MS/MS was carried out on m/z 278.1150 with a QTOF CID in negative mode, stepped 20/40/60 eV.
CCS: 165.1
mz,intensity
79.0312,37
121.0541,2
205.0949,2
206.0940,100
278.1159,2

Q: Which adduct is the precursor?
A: [M-H]-
Q: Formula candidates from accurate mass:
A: C13H23ClFNS (-0.4 ppm), C13H17N3O4 (+1.3 ppm), C11H22FN3S2 (-5.9 ppm), C14H18FN3S (+6.2 ppm), C11H14FN7O (-7.6 ppm); 16 CHNOPSFCl formulas within 10 ppm
Q: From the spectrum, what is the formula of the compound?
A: C13H17N3O4
Q: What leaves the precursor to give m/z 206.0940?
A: C3H4O2
Q: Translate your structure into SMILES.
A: O=C(O)CCN(CC1CCCO1)C(=O)c1ccnnc1
